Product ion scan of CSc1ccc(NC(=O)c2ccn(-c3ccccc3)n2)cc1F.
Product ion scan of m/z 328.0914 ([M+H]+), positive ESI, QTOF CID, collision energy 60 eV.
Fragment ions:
mass & int & annotation \\
77.039 & 0.10 &  \\
89.039 & 0.32 &  \\
115.042 & 0.07 &  \\
116.050 & 1.00 &  \\
125.994 & 0.03 & C6H3FS+ \\
142.053 & 0.60 & C9H6N2+ \\
171.056 & 0.56 & C10H7N2O+ \\
295.058 & 0.02 & C16H10FN3S+ \\
CCS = 263.6
